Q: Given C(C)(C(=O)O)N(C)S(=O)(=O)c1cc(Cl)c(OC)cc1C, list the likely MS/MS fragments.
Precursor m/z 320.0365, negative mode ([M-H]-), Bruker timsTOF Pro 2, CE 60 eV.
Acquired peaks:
- <p m="63.961" h="3"/>
- <p m="117.035" h="2"/>
- <p m="125.016" h="25"/>
- <p m="132.047" h="4"/>
- <p m="140.003" h="100"/>
- <p m="156.000" h="10"/>
- <p m="180.011" h="2"/>
- <p m="190.015" h="9"/>
- <p m="203.964" h="4"/>
Ion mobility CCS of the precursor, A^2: 170.4
